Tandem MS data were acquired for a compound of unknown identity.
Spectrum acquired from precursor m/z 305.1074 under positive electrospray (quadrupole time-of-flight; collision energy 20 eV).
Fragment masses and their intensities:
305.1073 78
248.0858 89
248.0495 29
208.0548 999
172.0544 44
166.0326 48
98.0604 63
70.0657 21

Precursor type [M+H]+; M(neutral) = 305.1074 - 1.0073 = 304.1001 Da.
Entry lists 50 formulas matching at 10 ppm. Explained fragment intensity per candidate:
C12H10F2N8 +1.6 ppm, 100%
C14H16N4O2S +2.4 ppm, 100%
C10H16N4O7 -5.8 ppm, 100%
The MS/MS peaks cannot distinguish C14H16N4O2S from C12H10F2N8. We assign C14H16N4O2S (+2.4 ppm error, RDBE 9).
Interpretation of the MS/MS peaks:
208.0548 C9H10N3OS+, loss of C5H7NO
98.0604 C5H8NO+, loss of C9H9N3OS
Fragments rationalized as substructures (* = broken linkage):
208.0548 *Nc1nc(-c2ccc(OC)cc2)ns1
98.0604 *C(=O)CNC1CC1
The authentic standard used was 2-(cyclopropylamino)-N-[3-(4-methoxyphenyl)-1,2,4-thiadiazol-5-yl]acetamide, C14H16N4O2S, SMILES COc1ccc(-c2nsc(NC(=O)CNC3CC3)n2)cc1.
